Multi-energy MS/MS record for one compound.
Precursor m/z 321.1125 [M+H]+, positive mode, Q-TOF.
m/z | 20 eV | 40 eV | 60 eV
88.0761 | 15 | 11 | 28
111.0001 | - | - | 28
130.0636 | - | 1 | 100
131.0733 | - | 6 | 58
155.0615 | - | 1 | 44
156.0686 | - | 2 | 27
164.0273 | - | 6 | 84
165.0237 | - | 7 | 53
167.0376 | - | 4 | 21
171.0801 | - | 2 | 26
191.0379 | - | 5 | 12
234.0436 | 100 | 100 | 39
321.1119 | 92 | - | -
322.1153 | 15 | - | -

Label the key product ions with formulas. 234.0436 C11H9ClN3O+, 191.0379 C10H8ClN2+, 156.0686 C10H8N2+, 111.0001 C6H4Cl+, 88.0761 C4H10NO+
Deduce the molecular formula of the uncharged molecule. C15H17ClN4O2
Give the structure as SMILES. Cc1cc(NC(=O)N2CCOCC2)nn1-c1cccc(Cl)c1
